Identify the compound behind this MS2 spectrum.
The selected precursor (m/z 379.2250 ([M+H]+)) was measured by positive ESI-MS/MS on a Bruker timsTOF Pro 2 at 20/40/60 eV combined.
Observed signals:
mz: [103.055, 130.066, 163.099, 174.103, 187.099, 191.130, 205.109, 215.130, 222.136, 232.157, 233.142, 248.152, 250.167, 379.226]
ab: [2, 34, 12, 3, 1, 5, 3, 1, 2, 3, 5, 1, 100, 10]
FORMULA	C21H26N6O
GROUPS	amide; secondary amine; aniline nitrogen; benzene ring; indole; pyrrolidine; pyrimidine
NAME	4-[(3R)-3-{[(1H-indol-7-yl)methyl]amino}pyrrolidin-1-yl]-N,5,6-trimethylpyrimidine-2-carboxamide
SMILES	CNC(=O)c1nc(C)c(C)c(N2CCC(NCc3cccc4cc[nH]c34)C2)n1
